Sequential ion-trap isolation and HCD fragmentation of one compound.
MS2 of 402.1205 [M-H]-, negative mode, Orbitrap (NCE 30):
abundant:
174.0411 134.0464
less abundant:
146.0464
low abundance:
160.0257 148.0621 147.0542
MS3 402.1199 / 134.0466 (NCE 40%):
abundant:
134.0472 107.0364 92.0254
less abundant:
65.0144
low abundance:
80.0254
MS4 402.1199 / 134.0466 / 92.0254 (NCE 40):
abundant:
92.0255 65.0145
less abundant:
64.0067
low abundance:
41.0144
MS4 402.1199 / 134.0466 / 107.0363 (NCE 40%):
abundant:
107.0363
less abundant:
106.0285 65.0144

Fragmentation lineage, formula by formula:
C21H16N5O4-, minus C16H12O4 gives C5H4N5-, minus CH2N2 gives C4H2N3-
C21H16N5O4-, minus C16H12O4 gives C5H4N5-, minus CHN gives C4H3N4-
{"formula": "C21H17N5O4", "smiles": "O=C(O)Cn1cnc2c(NC(=O)OC(c3ccccc3)c3ccccc3)ncnc21"}
